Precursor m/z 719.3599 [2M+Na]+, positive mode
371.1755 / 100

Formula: C19H25FN2O3. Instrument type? Bruker timsTOF Pro 2. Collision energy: 40 eV. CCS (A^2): 259.4.
